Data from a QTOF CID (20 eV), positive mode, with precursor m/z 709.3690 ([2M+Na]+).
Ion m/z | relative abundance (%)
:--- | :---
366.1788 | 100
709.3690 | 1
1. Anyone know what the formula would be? C19H25N3O3
